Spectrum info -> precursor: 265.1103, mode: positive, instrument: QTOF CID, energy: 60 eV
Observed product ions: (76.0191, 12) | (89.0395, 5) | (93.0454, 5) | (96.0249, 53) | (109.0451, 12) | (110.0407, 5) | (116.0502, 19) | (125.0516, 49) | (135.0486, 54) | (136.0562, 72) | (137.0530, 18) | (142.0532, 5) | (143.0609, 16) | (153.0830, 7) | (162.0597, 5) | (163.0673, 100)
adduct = [M+H]+
fragments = 163.0673 C9H8FN2+, 136.0562 C8H7FN+, 135.0486 C8H6FN+, 125.0516 C6H6FN2+, 96.0249 C5H3FN+
formula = C12H13FN4O2
rdbe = 8
name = (3S,5R)-1-(3-fluoropyridin-2-yl)-5-(3-methyl-1,2,4-oxadiazol-5-yl)pyrrolidin-3-ol
smiles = Cc1noc(C2CC(O)CN2c2ncccc2F)n1
